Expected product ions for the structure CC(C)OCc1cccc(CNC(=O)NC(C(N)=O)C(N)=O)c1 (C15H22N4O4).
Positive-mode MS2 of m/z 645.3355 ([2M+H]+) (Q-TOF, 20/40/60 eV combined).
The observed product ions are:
intense (>30%): [118.062 [C3H8N3O2+]; 146.061 [C9H8NO+]; 246.088 [C12H12N3O3+]; 263.114 [C12H15N4O3+]; 306.145 [C15H20N3O4+]; 323.172 [C15H23N4O4+]]
moderate (5-30%): [73.041 [C2H5N2O+]; 105.071 [C8H9+]; 175.087 [C10H11N2O+]; 192.114 [C10H14N3O+]; 201.067 [C11H9N2O2+]; 218.093 [C11H12N3O2+]; 220.109 [C11H14N3O2+]]
faint (<5%): [130.065 [C9H8N+]; 189.065 [C10H9N2O2+]]
Ion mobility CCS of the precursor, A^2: 234.0
